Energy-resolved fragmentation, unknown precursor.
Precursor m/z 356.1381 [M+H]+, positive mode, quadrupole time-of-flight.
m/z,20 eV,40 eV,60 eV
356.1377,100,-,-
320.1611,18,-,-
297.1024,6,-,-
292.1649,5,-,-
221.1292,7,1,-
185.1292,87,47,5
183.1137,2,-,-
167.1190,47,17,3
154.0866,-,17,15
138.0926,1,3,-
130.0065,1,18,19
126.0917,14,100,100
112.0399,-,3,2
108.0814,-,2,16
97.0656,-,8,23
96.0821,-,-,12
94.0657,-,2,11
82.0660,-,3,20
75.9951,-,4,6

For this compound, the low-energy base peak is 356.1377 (C16H23ClN3O4+) and the high-energy base peak is 126.0917 (C7H12NO+).
Fragments	320.1611 C16H22N3O4+, 185.1292 C9H17N2O2+, 167.1190 C9H15N2O+, 154.0866 C8H12NO2+, 130.0065 C5H5ClNO+, 126.0917 C7H12NO+, 108.0814 C7H10N+, 97.0656 C6H9O+
Formula	C16H22ClN3O4
Smiles	CNC(=O)C12CCOCC1CN(C(=O)CCc1c(C)noc1Cl)C2
